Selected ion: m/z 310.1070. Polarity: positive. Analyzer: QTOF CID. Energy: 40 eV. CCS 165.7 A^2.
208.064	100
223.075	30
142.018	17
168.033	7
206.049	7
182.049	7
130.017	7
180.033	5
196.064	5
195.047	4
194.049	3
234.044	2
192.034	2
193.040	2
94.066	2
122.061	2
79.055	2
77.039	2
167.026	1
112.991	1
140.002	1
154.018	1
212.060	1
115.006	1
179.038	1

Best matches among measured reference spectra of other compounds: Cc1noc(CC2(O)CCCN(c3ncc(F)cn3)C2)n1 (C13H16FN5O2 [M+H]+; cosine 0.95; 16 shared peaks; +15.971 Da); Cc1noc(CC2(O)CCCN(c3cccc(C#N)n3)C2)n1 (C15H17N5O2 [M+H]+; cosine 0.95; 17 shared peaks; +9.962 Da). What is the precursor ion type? [M+H]+. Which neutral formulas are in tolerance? C13H16ClN5O2 (+1.5 ppm), C13H24ClNOS2 (+3.0 ppm), C14H11N7O2 (+7.4 ppm); 47 CHNOPSFCl formulas within 10 ppm. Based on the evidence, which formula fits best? C13H16ClN5O2. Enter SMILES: Cc1noc(CC2(O)CCCN(c3ncc(Cl)cn3)C2)n1. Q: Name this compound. 1-(5-chloropyrimidin-2-yl)-3-[(3-methyl-1,2,4-oxadiazol-5-yl)methyl]piperidin-3-ol.
